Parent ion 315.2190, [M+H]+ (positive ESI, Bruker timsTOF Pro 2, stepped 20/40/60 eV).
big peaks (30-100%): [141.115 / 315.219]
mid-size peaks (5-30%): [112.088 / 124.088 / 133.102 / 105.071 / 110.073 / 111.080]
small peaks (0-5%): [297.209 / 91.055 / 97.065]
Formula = C18H26N4O
Groups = amide; benzene ring
Smiles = CCc1ccc(C(C)CC(=O)NCC(C)c2nncn2C)cc1
